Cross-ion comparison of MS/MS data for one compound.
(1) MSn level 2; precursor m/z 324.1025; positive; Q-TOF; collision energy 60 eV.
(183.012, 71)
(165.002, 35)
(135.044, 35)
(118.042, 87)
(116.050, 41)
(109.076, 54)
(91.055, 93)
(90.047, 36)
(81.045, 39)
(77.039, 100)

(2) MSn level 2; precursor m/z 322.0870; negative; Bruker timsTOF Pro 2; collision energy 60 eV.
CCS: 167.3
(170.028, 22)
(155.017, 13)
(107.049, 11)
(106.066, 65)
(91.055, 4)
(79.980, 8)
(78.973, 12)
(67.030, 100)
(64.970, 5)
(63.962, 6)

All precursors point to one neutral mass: 323.0952 from 324.1025 as [M+H]+; 323.0943 from 322.0870 as [M-H]-.
{"formula": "C14H17N3O4S", "fragments": "from the [M-H]- precursor, 170.028 C7H8NO2S-, 155.017 C7H7O2S-, 107.049 C7H7O-, 78.973 HNO2S-, 67.030 C3H3N2-", "smiles": "Cc1cccc(S(=O)(=O)NCCCn2cccn2)c1C(=O)O"}
